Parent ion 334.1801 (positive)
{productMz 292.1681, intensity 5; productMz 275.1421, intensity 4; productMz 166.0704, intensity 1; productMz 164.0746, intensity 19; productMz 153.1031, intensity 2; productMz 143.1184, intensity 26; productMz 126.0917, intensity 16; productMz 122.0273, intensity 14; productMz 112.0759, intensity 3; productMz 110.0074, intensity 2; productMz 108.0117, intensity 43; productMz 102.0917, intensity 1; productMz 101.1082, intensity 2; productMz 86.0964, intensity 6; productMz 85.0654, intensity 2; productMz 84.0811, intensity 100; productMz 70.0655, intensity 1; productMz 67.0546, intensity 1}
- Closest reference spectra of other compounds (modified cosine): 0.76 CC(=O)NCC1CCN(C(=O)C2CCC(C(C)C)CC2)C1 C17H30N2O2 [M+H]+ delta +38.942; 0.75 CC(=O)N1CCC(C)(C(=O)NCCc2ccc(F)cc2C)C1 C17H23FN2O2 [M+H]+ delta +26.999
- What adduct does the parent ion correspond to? [M+H]+
- From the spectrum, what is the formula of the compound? C14H27N3O4S
- Fragment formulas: 164.0746 C6H14NO2S+, 143.1184 C7H15N2O+, 126.0917 C7H12NO+, 108.0117 C2H6NO2S+, 84.0811 C5H10N+
- Indicative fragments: 86.0964 = leucine/isoleucine immonium; 84.0811 = tetrahydropyridinium (piperidine type)
- Structural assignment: CC(=O)NC1CCCN(C(=O)C(CC(C)C)NS(C)(=O)=O)C1
- Instrument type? Bruker timsTOF Pro 2
- Energy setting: 40 eV
- Collision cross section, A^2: 172.4
